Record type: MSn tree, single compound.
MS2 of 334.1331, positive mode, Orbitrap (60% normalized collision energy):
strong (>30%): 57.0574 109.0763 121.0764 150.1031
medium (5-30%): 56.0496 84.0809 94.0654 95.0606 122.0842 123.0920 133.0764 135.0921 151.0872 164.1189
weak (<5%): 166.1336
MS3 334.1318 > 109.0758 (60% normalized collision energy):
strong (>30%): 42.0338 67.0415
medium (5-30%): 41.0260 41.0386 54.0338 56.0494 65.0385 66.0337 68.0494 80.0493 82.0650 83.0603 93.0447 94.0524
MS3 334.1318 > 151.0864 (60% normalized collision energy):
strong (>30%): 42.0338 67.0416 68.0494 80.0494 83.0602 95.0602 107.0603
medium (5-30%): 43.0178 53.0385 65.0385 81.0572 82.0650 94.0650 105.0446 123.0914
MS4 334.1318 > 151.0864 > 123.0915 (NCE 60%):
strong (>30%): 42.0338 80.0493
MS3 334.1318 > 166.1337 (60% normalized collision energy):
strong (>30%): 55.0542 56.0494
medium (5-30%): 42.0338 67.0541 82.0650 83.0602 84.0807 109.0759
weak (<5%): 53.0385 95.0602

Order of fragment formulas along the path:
C17H21ClN3O2+ -(C11H12ClNO2)-> C6H9N2+
C17H21ClN3O2+ -(C8H5ClO2)-> C9H16N3+
Q: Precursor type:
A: [M+H]+
Q: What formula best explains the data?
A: C17H20ClN3O2
Q: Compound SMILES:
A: Cn1cc(C2CCN(C(=O)COc3ccccc3Cl)CC2)cn1
